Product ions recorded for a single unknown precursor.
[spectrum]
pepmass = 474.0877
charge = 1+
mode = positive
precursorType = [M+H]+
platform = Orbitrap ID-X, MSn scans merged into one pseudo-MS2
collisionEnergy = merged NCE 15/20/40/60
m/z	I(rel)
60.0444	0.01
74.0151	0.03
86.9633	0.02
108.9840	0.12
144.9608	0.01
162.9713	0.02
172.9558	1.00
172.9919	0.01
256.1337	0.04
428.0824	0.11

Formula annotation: C24H21Cl2NO5
Does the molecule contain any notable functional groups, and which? carboxylic acid; amide; methoxy; benzene ring; aryl chloride
Putative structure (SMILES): COc1cccc(OC)c1-c1ccc(CC(NC(=O)c2c(Cl)cccc2Cl)C(=O)O)cc1
